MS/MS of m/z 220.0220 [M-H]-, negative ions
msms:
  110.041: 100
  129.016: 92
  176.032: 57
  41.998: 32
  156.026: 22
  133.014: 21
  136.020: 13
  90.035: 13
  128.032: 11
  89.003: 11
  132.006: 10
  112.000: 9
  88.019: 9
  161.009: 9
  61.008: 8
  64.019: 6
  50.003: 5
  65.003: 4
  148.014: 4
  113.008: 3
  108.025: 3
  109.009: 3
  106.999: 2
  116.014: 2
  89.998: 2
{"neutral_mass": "221.0300", "candidate_formulas": "C11H5F2NO2 (+2.0 ppm), C5H11Cl2F2N3 (-2.4 ppm), C8H6F3NO3 (-3.2 ppm); 5 CHNOPSFCl formulas within 5 ppm", "formula": "C8H6F3NO3", "fragments": "176.032 C7H5F3NO-; 156.026 C7H4F2NO-; 133.014 C5H2F3N-; 129.016 C6H3F2O-; 41.998 CNO-", "rdbe": "5", "smiles": "O=C(O)Cn1cc(C(F)(F)F)ccc1=O", "instrument": "Orbitrap ID-X, MSn scans merged into one pseudo-MS2", "collision_energy": "NCE 15/20/40/60 merged"}
